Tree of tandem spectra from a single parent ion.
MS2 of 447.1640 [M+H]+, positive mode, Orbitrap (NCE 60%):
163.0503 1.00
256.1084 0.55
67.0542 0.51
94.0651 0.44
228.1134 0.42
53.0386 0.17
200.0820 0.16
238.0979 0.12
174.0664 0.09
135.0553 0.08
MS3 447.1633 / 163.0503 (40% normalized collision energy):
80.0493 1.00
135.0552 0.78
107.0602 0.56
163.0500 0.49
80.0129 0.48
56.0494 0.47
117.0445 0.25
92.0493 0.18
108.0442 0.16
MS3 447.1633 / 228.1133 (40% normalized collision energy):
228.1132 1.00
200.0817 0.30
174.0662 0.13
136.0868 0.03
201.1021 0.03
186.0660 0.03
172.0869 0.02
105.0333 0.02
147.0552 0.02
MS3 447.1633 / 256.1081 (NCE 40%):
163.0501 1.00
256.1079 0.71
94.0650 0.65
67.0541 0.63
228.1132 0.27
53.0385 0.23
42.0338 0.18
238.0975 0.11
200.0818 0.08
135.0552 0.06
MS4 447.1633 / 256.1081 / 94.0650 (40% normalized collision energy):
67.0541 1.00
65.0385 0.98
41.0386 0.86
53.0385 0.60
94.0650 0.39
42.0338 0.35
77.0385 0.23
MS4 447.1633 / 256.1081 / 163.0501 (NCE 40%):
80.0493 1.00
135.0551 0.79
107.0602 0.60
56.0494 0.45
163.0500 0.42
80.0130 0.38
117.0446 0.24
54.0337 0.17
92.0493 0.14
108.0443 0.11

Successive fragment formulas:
C22H22F3N4O3+, minus C9H8F3NO2 gives C13H14N3O+
C22H22F3N4O3+, minus C8H8F3NO gives C14H14N3O2+, minus C8H6N2O2 gives C6H8N+
formula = C22H21F3N4O3
smiles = COc1ccc(C(F)(F)F)cc1NC(=O)C1CCCN(c2ccc(-c3ccco3)nn2)C1
